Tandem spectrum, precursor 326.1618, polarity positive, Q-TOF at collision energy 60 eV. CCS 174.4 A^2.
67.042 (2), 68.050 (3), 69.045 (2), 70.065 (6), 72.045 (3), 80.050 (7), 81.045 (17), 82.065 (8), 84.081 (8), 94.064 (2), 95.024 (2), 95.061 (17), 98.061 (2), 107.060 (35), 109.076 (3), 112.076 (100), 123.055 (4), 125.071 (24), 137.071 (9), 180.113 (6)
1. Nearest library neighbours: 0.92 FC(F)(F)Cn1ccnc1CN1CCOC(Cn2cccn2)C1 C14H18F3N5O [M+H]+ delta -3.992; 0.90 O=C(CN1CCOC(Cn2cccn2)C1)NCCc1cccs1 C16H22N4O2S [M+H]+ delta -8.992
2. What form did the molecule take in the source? [M+H]+
3. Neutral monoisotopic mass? 325.1539
4. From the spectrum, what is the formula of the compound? C17H19N5O2
5. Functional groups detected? tertiary amine; benzene ring; morpholine; pyrazole
6. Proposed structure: c1ccccc1-c1nnc(CN2CCOC(Cn3cccn3)C2)o1
7. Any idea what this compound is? 4-[(5-phenyl-1,3,4-oxadiazol-2-yl)methyl]-2-[(1H-pyrazol-1-yl)methyl]morpholine
